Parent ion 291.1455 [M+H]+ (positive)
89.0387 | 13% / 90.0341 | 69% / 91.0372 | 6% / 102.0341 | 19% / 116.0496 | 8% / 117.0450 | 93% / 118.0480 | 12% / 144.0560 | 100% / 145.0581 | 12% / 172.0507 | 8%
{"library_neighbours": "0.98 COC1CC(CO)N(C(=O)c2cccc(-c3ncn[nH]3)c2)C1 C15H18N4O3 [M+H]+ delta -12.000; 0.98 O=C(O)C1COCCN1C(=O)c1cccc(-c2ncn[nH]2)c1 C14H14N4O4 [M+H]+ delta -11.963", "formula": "C14H18N4O3", "smiles": "COCC(O)CN(C)C(=O)c1ccc(-c2ncn[nH]2)cc1", "instrument": "Bruker timsTOF Pro 2", "collision_energy": "60 eV", "ccs": "168.9"}
